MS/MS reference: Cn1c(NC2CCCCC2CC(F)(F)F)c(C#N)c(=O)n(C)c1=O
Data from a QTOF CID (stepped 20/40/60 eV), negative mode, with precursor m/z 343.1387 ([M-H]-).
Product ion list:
[141.046, 3] [164.047, 3](C7H6N3O2-) [169.077, 11] [189.084, 8] [203.057, 3](C9H7N4O2-) [209.090, 3] [226.099, 3] [229.096, 5] [255.089, 3] [283.120, 19](C15H15N4O2-) [303.126, 5](C15H16FN4O2-) [323.133, 29](C15H17F2N4O2-) [343.140, 100](C15H18F3N4O2-)
